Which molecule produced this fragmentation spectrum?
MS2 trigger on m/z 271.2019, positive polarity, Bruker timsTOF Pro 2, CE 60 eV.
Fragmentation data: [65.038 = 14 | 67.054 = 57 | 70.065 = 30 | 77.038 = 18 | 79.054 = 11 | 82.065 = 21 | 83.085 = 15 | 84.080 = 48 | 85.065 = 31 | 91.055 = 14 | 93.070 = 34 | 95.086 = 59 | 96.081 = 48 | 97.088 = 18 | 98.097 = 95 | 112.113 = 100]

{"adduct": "[M+H]+", "formula": "C14H26N2O3", "groups": "amide, secondary amine, piperidine", "smiles": "CC1CCCNC1CNC(=O)COCC1CCCO1"}
